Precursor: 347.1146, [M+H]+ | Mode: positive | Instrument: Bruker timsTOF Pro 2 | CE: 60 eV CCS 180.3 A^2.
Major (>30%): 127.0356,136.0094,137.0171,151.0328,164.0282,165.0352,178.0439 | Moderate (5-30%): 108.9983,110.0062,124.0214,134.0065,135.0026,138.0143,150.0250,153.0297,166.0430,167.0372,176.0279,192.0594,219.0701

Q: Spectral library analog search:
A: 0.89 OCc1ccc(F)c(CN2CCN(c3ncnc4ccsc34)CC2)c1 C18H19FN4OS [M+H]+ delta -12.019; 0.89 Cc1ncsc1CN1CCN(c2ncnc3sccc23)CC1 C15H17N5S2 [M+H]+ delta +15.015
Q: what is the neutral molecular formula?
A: C17H16F2N4S
Q: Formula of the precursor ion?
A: C17H17F2N4S+
Q: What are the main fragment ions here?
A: 178.0439 C8H8N3S+; 166.0430 C7H8N3S+; 165.0352 C7H7N3S+; 164.0282 C7H6N3S+; 138.0143 C7H2F2N+; 137.0171 C6H5N2S+; 136.0094 C6H4N2S+; 127.0356 C7H5F2+
Q: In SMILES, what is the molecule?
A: Fc1c(F)cccc1CN1CCN(c2ncnc3ccsc23)CC1
Q: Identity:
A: 1-[(2,3-difluorophenyl)methyl]-4-{thieno[3,2-d]pyrimidin-4-yl}piperazine
